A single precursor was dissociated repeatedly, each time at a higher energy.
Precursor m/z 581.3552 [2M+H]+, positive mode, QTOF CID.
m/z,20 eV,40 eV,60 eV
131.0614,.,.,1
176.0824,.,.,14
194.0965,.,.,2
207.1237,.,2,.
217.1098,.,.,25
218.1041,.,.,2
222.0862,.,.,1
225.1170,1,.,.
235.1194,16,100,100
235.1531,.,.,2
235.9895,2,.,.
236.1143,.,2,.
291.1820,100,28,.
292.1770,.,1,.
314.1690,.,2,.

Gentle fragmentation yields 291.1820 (C15H23N4O2+) as the main ion, while stronger fragmentation makes 235.1194 (C11H15N4O2+) the main ion.
For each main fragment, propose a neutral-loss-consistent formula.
291.1820 C15H23N4O2+; 235.1194 C11H15N4O2+; 217.1098 C11H13N4O+; 176.0824 C9H10N3O+
Predicted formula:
C15H22N4O2
Structural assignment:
CN(C(=O)c1cc(N2CCNC(=O)C2)ccn1)C(C)(C)C
What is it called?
N-tert-butyl-N-methyl-4-(3-oxopiperazin-1-yl)pyridine-2-carboxamide
